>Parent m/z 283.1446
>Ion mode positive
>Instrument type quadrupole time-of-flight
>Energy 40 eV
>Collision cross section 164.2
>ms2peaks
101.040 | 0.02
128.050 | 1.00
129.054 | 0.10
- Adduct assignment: [M+H]+
- Computed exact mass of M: 282.1368
- Which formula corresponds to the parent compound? C17H18N2O2
- Chemical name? 1-{octahydrocyclopenta[b][1,4]oxazine-4-carbonyl}isoquinoline
- Structure, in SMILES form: C1COC2CCCC2N1C(=O)c1nccc2ccccc12
